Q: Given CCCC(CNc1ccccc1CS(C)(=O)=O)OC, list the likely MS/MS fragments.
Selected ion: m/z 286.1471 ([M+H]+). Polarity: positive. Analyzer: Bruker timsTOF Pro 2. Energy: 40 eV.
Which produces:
strong (>30%): 91.055 [C7H7+] 118.066 [C8H8N+] 132.081 [C9H10N+] 174.129 [C12H16N+]
medium (5-30%): 106.066 [C7H8N+] 117.058 [C8H7N+] 120.081 [C8H10N+] 130.066 [C9H8N+] 131.073 [C9H9N+] 144.082 [C10H10N+] 146.097 [C10H12N+] 158.097 [C11H12N+] 159.105 [C11H13N+]
weak (<5%): 105.071 [C8H9+] 142.078 [C11H10+]
